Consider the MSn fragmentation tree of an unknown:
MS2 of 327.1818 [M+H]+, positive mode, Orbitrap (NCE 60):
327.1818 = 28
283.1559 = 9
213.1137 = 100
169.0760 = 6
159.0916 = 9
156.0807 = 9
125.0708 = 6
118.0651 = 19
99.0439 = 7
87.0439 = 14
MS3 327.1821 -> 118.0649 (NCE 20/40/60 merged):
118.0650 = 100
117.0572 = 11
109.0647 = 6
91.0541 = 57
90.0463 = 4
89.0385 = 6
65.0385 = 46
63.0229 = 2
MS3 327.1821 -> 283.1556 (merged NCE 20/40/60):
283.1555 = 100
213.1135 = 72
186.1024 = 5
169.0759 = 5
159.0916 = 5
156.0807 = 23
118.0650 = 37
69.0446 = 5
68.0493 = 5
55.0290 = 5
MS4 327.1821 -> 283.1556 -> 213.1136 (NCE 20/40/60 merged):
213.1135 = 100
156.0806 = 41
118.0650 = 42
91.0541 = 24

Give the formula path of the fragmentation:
C18H23N4O2+ -(C2H4O)-> C16H19N4O+ -(C4H6O)-> C12H13N4+
- What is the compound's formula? C18H22N4O2
- Deduced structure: Cc1cccc(-c2nnc(C)c(N3CCC4(CC3)OCCO4)n2)c1
